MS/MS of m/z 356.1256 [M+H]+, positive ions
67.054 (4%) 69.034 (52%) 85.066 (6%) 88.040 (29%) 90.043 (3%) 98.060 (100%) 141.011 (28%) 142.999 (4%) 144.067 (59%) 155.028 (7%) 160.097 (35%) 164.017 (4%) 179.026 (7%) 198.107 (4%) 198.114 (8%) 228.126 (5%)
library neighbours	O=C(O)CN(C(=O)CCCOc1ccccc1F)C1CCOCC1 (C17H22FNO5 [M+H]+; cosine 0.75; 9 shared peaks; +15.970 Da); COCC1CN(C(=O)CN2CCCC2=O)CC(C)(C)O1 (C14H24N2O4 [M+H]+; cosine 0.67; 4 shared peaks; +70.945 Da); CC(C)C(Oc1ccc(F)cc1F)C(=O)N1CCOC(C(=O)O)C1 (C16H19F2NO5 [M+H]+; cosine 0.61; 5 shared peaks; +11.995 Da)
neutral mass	355.1187
formula	C17H22ClNO5
smiles	O=C(O)CN(C(=O)CCCOc1ccccc1Cl)C1CCOCC1
instrument	Bruker timsTOF Pro 2
collision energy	40 eV
ccs	182.7
